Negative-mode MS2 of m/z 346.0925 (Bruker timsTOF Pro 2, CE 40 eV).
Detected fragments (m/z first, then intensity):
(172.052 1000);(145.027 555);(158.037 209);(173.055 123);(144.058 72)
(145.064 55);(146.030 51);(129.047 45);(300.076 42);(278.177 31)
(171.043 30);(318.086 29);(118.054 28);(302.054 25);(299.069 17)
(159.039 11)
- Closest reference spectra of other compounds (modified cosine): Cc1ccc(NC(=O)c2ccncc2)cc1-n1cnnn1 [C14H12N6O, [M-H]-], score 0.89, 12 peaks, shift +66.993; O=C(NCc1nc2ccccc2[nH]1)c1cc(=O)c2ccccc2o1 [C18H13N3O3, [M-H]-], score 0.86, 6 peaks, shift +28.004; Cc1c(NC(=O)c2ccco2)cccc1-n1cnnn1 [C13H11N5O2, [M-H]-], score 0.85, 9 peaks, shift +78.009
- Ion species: [M-H]-
- Monoisotopic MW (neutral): 347.0994
- Formulas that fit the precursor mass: C16H12F3N5O (+1.1 ppm), C9H20F2N5O3PS (+1.5 ppm), C9H19ClFN5O6 (-2.9 ppm), C12H14N9O2P (-3.0 ppm), C11H23Cl2N3O5 (-4.9 ppm); 83 CHNOPSFCl formulas within 10 ppm
- Which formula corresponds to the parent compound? C16H12F3N5O
- Which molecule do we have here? N-[2-methyl-5-(1H-1,2,3,4-tetrazol-1-yl)phenyl]-4-(trifluoromethyl)benzamide
- Which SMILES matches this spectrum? Cc1ccc(-n2cnnn2)cc1NC(=O)c1ccc(C(F)(F)F)cc1
